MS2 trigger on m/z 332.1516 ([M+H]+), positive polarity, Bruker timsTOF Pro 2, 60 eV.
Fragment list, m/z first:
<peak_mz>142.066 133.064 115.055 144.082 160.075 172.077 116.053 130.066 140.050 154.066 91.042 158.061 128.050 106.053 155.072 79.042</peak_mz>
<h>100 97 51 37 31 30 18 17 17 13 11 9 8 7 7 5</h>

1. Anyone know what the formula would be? C19H17N5O
2. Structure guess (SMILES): COc1nc2ccccc2cc1CNc1cccc(-n2cnnc2)c1
